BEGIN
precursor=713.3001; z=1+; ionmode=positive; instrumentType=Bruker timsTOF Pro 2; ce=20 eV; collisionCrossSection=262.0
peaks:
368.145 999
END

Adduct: [2M+Na]+
Formula: C17H22F3NO3
Rdbe: 6
